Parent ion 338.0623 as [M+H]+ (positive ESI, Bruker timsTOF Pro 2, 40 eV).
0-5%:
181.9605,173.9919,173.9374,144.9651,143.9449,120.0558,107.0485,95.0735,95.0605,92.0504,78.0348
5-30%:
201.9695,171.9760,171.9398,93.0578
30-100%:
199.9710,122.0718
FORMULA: C13H16BrN5O
SMILES: CCn1cc(Br)cc1C(=O)NC1(c2nnc[nH]2)CCC1
